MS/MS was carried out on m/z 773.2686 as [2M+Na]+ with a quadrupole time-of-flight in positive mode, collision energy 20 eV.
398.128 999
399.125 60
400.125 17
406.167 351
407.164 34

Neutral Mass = 375.1405
Formula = C22H21N3OS
